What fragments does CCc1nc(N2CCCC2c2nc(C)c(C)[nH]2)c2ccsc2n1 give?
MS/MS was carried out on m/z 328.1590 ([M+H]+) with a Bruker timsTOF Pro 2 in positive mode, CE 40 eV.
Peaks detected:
S, above 30% of base peak: 149.108
M, 5-30%: 134.084, 232.091
W, below 5%: 147.092, 163.033, 180.059
CCS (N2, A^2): 178.5
